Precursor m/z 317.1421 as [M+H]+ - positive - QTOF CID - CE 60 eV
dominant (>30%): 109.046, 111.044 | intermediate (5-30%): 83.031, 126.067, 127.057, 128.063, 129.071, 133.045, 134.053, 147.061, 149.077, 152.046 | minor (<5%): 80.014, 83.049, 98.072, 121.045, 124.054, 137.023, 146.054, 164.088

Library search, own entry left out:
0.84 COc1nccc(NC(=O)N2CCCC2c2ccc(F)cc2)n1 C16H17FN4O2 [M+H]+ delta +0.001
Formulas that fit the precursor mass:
C15H22ClFN2O2 (-1.8 ppm), C16H17FN4O2 (+4.0 ppm), C12H23ClF2N2O3 (-5.4 ppm); 46 CHNOPSFCl formulas within 10 ppm
Q: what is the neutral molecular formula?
C16H17FN4O2
What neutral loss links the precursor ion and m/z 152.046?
C10H12FN
SMILES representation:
C1CCN(C(=O)Nc2ccc(OC)nn2)C1c1ccc(F)cc1
